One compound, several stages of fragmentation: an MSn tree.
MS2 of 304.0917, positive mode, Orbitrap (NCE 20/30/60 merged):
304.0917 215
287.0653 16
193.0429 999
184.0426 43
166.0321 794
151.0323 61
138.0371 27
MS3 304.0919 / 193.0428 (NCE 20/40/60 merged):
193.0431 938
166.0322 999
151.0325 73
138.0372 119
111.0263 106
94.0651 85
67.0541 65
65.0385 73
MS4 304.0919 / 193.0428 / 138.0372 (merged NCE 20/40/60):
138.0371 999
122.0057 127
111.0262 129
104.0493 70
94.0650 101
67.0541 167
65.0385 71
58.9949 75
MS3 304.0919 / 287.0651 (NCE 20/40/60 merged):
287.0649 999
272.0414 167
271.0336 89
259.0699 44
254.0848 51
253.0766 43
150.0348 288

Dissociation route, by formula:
C15H15FN3OS+, minus C6H6FN gives C9H9N2OS+, minus C2HNO gives C7H8NS+
C15H15FN3OS+, minus H3N gives C15H12FN2OS+
Precursor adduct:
[M+H]+
From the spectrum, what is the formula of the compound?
C15H14FN3OS
Best-matching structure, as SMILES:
Cc1sc2nc(CNc3ccc(F)cc3)[nH]c(=O)c2c1C
